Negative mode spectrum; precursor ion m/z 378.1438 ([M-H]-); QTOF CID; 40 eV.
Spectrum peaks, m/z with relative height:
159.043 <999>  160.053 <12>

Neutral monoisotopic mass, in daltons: 379.1508. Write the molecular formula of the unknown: C19H20F3N3O2. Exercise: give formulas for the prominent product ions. 159.043 C8H6F3-. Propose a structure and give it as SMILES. O=C(Cc1cccc(C(F)(F)F)c1)NCc1cccnc1N1CCOCC1.
